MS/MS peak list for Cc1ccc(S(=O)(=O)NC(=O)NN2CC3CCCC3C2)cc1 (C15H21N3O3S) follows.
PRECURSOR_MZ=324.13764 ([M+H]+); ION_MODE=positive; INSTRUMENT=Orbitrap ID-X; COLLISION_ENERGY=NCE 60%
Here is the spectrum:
42.03363; 4 C2H4N+ | 43.04147; 8 C2H5N+ | 45.04451; 4 CH5N2+ | 65.03823; 9 C5H5+ | 67.05386; 4 C5H7+ | 71.02361; 4 C2H3N2O+ | 81.06950; 15 C6H9+ | 91.05384; 87 C7H7+ | 93.06949; 4 C7H9+ | 109.06444; 35 | 110.09608; 100 C7H12N+ | 111.10388; 36 C7H13N+ | 119.06006; 21 C7H7N2+ | 125.10701; 7 C7H13N2+ | 127.12265; 33 C7H15N2+ | 153.10197; 19 C8H13N2O+
